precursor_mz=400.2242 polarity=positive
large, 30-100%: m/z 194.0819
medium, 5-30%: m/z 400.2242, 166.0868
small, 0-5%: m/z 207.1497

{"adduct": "[M+H]+", "formula": "C22H29N3O4", "smiles": "CCOc1ccccc1N1CCN(C(=O)C(C)(O)Cn2ccc(C)cc2=O)CC1", "instrument": "Bruker timsTOF Pro 2", "collision_energy": "20 eV", "ccs": "191.0"}
